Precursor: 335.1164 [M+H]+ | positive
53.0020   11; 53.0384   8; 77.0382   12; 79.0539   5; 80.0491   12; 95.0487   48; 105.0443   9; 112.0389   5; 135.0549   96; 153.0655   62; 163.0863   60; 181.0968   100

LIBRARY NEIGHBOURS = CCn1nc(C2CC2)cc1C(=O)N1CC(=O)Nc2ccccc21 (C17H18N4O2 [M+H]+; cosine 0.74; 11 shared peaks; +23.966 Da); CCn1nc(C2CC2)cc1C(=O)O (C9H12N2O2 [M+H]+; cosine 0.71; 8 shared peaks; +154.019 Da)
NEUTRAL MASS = 334.1100
CANDIDATE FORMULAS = C10H25Cl2N4O2P (-0.3 ppm), C15H18N4O3S (-2.5 ppm), C9H17F3N4O6 (-2.7 ppm), C15H21ClF2N2S (+2.8 ppm), C13H12F2N8O (-3.3 ppm); 38 CHNOPSFCl formulas within 5 ppm
FORMULA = C15H18N4O3S
FRAGMENTS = 163.0863 C9H11N2O+; 135.0549 C7H7N2O+; 105.0443 C6H5N2+; 80.0491 C5H6N+
SMILES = CS(=O)(=O)c1cc(NC(=O)c2cc(C3CC3)n(CC)n2)ccn1
INSTRUMENT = Orbitrap ID-X
COLLISION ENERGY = NCE 60%
